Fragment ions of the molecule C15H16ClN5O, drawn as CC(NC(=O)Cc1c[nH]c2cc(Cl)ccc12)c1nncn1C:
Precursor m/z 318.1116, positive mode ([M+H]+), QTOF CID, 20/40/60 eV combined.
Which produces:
Product m/z:
84.056, 127.098, 164.027, 318.113, 110.072, 129.057, 128.050, 192.021, 101.038
RelativeIntensity:
100, 94, 71, 47, 13, 11, 9, 4, 3
Ion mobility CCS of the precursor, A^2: 172.5
